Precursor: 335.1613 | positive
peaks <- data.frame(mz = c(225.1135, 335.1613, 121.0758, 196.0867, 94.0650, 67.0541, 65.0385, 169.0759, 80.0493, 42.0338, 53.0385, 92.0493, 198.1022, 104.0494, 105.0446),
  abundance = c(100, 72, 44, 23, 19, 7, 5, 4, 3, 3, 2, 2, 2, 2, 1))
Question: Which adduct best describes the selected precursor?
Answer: [M+H]+
Question: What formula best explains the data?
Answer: C18H18N6O
Question: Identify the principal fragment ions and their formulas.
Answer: 225.1135 C13H13N4+, 196.0867 C12H10N3+, 121.0758 C7H9N2+, 80.0493 C5H6N+
Question: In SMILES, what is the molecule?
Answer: c1cncc(-c2nc3c(c(NCc4nc(C5CC5)no4)n2)CCC3)c1
Question: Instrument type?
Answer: Orbitrap ID-X
Question: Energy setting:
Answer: stepped or merged NCE 20/45/60
